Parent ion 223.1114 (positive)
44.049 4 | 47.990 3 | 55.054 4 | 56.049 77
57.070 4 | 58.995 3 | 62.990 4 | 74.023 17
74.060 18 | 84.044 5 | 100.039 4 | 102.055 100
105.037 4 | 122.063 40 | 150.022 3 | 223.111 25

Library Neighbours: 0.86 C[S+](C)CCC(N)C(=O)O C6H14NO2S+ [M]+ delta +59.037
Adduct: [M+H]+
Formula: C8H18N2O3S
Fragments: 122.063 C4H12NOS+, 105.037 C4H9OS+, 102.055 C4H8NO2+, 84.044 C4H6NO+, 74.060 C3H8NO+, 74.023 C2H4NO2+, 56.049 C3H6N+, 44.049 C2H6N+
Smiles: CCCCS(=N)(=O)CCC(N)C(=O)O
Instrument: Orbitrap ID-X
Collision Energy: stepped or merged NCE 15/20/60
